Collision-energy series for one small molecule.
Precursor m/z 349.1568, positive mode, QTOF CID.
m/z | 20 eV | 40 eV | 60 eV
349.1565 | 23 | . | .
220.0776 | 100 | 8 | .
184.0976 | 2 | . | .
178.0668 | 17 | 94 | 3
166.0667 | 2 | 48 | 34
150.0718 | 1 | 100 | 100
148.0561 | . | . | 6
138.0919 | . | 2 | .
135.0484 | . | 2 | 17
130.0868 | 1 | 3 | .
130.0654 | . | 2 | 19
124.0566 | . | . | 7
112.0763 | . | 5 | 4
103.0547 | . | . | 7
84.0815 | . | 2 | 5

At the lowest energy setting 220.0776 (C12H11FNO2+) is the base peak; at the highest, 150.0718 (C9H9FN+) is.
Adduct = [M+H]+
Fragments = 220.0776 C12H11FNO2+; 178.0668 C10H9FNO+; 166.0667 C9H9FNO+; 150.0718 C9H9FN+; 135.0484 C8H6FN+; 130.0654 C9H8N+
Formula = C18H21FN2O4
Smiles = O=C(O)C1CCCN(C(=O)CCN2C(=O)CCc3cc(F)ccc32)C1
Name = 1-[3-(6-fluoro-2-oxo-1,2,3,4-tetrahydroquinolin-1-yl)propanoyl]piperidine-3-carboxylic acid
